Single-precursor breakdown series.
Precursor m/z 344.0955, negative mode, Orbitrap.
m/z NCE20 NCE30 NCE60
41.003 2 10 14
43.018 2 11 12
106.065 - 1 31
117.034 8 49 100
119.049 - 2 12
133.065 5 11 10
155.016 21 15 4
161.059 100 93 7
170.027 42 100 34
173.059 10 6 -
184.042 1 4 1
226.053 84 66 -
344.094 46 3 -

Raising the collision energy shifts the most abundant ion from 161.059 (C10H9O2-) to 117.034 (C8H5O-).
ADDUCT: [M-H]-
FRAGMENTS: 173.059 C11H9O2-, 170.027 C7H8NO2S-, 161.059 C10H9O2-, 155.016 C7H7O2S-, 133.065 C9H9O-, 119.049 C8H7O-, 117.034 C8H5O-, 43.018 C2H3O-
FORMULA: C18H19NO4S
SMILES: c1ccc2cc(C(O)CCNS(=O)(=O)c3cccc(C)c3)oc2c1
